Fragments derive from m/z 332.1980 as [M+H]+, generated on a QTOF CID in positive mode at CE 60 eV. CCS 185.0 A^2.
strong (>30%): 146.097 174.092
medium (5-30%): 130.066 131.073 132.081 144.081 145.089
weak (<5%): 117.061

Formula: C18H25N3O3
Smiles: COCC1(C(N)=O)CCCN1Cc1ccc2c(c1)CCC(=O)N2C
